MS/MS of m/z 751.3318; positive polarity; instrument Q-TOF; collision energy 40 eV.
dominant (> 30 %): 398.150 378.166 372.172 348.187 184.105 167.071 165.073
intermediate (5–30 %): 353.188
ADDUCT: [2M+H]+
FORMULA: C19H25N3O3S
